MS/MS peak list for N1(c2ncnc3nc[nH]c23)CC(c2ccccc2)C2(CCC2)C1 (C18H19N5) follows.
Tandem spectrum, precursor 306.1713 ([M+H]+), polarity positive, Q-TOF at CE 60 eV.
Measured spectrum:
187.084	79	C9H9N5+
186.078	98	C9H8N5+
148.062	999	C6H6N5+
136.062	109	C5H6N5+
128.063	637	C10H8+
127.055	126	C10H7+
121.051	298	C5H5N4+
119.036	891	C5H3N4+
115.055	139	C9H7+
94.041	138
92.025	99
91.055	238	C7H7+
Collision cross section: 176.5
